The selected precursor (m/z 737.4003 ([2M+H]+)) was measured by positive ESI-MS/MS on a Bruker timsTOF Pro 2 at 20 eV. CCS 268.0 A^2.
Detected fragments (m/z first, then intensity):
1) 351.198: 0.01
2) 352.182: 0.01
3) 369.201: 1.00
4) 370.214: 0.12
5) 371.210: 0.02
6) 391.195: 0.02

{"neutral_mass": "368.1961", "formula": "C19H24N6O2", "precursor_ion": "C38H49N12O4+", "rdbe": "11"}
